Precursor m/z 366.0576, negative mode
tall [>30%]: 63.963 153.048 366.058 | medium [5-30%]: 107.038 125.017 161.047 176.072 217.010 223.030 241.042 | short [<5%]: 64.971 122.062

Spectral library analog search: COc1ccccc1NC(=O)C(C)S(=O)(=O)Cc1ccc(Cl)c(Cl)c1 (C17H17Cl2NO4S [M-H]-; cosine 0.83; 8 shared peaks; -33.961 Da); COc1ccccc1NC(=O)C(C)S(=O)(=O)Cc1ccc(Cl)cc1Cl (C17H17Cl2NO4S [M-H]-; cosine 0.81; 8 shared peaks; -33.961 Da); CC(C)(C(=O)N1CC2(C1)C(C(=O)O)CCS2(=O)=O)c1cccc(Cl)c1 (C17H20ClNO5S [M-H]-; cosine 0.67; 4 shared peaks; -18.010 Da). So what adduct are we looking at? [M-H]-. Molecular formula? C17H18ClNO4S. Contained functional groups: amide, sulfone, methoxy, benzene ring, aryl chloride. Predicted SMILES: COc1ccccc1NC(=O)C(C)S(=O)(=O)Cc1cccc(Cl)c1. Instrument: Bruker timsTOF Pro 2. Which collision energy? stepped 20/40/60 eV. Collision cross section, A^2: 182.1.
